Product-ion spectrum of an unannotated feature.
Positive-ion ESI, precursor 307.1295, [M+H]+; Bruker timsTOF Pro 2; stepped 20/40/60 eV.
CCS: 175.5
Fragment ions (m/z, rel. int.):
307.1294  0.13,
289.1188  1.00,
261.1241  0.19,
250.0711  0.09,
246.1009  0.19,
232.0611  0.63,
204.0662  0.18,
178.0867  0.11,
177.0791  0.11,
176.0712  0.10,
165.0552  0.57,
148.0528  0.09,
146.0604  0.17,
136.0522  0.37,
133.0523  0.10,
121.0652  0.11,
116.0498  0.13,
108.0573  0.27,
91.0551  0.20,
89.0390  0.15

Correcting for [M+H]+, the parent compound comes out at 307.1295 - 1.0073 = 306.1222 Da.
My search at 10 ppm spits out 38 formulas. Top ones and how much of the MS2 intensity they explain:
C15H18N2O5 +2.1 ppm, 100%
C13H20F2N2O2S +2.8 ppm, 90%
C9H19N6O4P +5.5 ppm, 94%
Final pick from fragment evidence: C15H18N2O5, at +2.1 ppm, RDBE 8.
Reading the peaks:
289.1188 C15H17N2O4+, loss of water (H2O)
232.0611 C12H10NO4+, loss of C3H9NO
136.0522 C8H8O2+, loss of C7H11N2O3
108.0573 C7H8O+, loss of C8H11N2O4
91.0551 C7H7+, loss of C8H12N2O5
Proposed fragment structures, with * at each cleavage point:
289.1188 *C(C)CNC(=O)c1cc(-c2cc(OC)ccc2OC)on1
232.0611 *C(=O)c1cc(-c2cc(OC)ccc2OC)on1
136.0522 *c1cc(OC)ccc1OC
Identification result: 5-(2,5-dimethoxyphenyl)-N-[(2S)-2-hydroxypropyl]-1,2-oxazole-3-carboxamide (C15H18N2O5) with SMILES CC(O)CNC(=O)c1cc(-c2cc(OC)ccc2OC)on1.
